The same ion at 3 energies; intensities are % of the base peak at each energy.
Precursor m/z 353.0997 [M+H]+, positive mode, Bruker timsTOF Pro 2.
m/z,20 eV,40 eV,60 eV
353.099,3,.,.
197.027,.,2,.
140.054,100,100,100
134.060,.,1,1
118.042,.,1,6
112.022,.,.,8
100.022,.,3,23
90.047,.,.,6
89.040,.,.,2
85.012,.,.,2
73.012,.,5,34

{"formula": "C16H20N2O3S2", "smiles": "Cc1cnc(C(C)(C)NC(=O)c2cccc(CS(C)(=O)=O)c2)s1"}
